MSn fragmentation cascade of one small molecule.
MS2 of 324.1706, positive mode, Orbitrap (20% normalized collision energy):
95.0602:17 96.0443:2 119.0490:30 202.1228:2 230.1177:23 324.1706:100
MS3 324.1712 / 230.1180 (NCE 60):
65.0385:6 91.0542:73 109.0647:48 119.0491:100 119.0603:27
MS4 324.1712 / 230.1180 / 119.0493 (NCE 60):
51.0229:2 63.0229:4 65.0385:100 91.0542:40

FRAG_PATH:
C19H22N3O2+, minus C5H6N2 gives C14H16NO2+, minus C6H9NO gives C8H7O+
Adduct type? [M+H]+. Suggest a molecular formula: C19H21N3O2. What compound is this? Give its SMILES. Cc1ccc(C(=O)N2CCCC(C(=O)Nc3ccncc3)C2)cc1.
